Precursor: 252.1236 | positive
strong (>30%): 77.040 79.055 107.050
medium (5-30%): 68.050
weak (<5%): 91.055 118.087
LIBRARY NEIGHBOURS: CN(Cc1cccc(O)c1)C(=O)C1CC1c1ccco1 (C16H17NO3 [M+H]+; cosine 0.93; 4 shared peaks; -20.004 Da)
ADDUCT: [M+H]+
FORMULA: C13H17NO4
DIAGNOSTIC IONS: 77.040 = phenyl
SMILES: COC1CN(C(=O)Cc2ccccc2O)CC1O
INSTRUMENT: Bruker timsTOF Pro 2
COLLISION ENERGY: 60 eV
CCS: 155.1
